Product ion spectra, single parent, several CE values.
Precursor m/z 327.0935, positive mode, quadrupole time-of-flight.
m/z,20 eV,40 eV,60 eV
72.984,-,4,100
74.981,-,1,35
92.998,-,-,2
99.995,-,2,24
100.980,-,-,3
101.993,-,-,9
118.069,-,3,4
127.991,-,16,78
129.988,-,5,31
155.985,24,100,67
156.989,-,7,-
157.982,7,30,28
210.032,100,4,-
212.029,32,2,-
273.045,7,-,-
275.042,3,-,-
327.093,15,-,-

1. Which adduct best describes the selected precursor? [M+H]+
2. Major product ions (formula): 210.032 C10H9ClNO2+; 155.985 C6H3ClNO2+; 127.991 C5H3ClNO+; 99.995 C4H3ClN+
3. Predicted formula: C15H19ClN2O2S
4. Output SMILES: O=C(c1cnc(OCC2CC2)c(Cl)c1)N1CCCSCC1
5. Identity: 4-[5-chloro-6-(cyclopropylmethoxy)pyridine-3-carbonyl]-1,4-thiazepane
